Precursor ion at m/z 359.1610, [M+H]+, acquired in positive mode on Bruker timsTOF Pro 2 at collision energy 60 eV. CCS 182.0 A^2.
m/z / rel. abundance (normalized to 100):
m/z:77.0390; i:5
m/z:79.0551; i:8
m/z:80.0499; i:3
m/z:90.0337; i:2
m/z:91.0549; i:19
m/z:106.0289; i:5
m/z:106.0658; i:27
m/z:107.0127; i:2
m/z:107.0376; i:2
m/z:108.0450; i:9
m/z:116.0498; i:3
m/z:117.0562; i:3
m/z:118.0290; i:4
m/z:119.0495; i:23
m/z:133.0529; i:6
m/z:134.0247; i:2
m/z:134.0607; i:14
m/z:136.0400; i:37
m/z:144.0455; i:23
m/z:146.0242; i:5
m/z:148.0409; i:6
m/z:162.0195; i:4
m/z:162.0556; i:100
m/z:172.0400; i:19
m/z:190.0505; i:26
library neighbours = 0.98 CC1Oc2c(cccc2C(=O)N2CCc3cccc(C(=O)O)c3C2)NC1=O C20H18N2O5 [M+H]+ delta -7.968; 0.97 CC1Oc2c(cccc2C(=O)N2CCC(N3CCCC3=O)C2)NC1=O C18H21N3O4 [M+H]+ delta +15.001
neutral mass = 358.1529
candidate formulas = C13H28Cl2N4O3 (-0.3 ppm), C19H22N2O5 (+2.4 ppm), C11H25Cl2FN8 (-7.3 ppm); 73 CHNOPSFCl formulas within 10 ppm
formula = C19H22N2O5
precursor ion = C19H23N2O5+
smiles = CC1Oc2c(cccc2C(=O)N2C(C(=O)O)CC3CCCCC32)NC1=O
